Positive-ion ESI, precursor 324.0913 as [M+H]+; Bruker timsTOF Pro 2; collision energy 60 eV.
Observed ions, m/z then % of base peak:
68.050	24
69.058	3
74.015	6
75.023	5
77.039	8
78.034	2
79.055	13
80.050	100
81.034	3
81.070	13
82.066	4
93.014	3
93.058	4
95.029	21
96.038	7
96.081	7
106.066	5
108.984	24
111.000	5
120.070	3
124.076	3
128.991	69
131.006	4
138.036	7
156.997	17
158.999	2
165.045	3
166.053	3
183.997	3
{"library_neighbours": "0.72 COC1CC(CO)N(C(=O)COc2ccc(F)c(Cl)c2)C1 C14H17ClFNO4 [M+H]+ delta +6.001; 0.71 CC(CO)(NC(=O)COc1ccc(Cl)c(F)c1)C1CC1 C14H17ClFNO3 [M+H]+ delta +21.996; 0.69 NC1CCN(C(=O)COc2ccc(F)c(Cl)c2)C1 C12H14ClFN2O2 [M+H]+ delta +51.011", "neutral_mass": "323.0837", "formula": "C15H15ClFN3O2", "fragments": "128.991 C6H3ClF+; 108.984 C6H2Cl+; 95.029 C6H4F+; 81.070 C6H9+; 68.050 C4H6N+", "diagnostic_ions": "77.039 = phenyl", "name": "rac-(1R,2R,4S)-2-{3-[(4-chloro-3-fluorophenoxy)methyl]-1,2,4-oxadiazol-5-yl}-7-azabicyclo[2.2.1]heptane", "smiles": "Fc1cc(OCc2noc(C3CC4CCC3N4)n2)ccc1Cl"}
